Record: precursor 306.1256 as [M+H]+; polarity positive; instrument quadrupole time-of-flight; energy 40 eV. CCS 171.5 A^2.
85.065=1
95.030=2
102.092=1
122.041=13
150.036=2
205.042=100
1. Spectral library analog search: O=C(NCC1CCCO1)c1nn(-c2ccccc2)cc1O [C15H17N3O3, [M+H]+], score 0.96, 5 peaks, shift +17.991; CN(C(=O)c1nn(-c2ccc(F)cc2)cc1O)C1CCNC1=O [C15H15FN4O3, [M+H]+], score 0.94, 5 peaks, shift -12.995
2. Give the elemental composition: C15H16FN3O3
3. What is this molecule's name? 1-(2-fluorophenyl)-4-hydroxy-N-[(oxolan-2-yl)methyl]-1H-pyrazole-3-carboxamide
4. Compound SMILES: O=C(NCC1CCCO1)c1nn(-c2ccccc2F)cc1O
